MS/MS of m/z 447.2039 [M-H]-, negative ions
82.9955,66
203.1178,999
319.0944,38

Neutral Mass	448.2111
Formula	C25H28N4O4
Rdbe	14
Smiles	C1CCN(C(=O)c2ccc(NC(=O)CCCc3nc(-c4ccccc4OC)no3)cc2)CC1
Instrument	Orbitrap ID-X
Collision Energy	NCE 60%
